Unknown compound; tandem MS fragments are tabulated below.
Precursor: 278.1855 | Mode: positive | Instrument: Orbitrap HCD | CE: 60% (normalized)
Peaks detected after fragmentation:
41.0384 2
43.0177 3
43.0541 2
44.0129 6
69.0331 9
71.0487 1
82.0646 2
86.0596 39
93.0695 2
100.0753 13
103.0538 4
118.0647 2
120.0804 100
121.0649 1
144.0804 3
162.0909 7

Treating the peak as [M+H]+ leaves a neutral of 278.1855 - 1.0073 = 277.1782 Da.
Note: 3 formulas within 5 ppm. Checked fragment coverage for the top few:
C10H24ClN7 +0.2 ppm, 7%
C8H20FN9O +2.7 ppm, 46%
C15H23N3O2 -2.9 ppm, 99%
The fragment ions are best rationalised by C15H23N3O2 (delta -2.9 ppm, RDBE 6).
Fragment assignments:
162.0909 C10H12NO+, loss of C5H12N2O
120.0804 C8H10N+, loss of C7H14N2O2
103.0538 C8H7+, loss of C7H17N3O2
100.0753 C5H10NO+, loss of C10H14N2O
86.0596 C4H8NO+, loss of C11H16N2O
69.0331 C4H5O+, loss of C11H19N3O
44.0129 CH2NO+, loss of C14H22N2O
The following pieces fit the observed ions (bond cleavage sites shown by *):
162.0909 *C(C)c1cccc(NC(C)=O)c1
103.0538 *c1cccc(C(*)C)c1
100.0753 *C(=O)CCCNC
69.0331 *CCCC(*)=O
Best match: CNCCCC(=O)NC(C)c1cccc(NC(C)=O)c1 [C15H23N3O2]
